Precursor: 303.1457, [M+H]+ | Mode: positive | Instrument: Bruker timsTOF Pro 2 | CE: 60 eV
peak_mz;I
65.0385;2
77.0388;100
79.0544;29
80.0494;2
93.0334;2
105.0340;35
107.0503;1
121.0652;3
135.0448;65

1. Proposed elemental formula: C15H18N4O3
2. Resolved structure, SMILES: COC1CN(Cc2cccc3c2OCO3)CC1c1c[nH]nn1
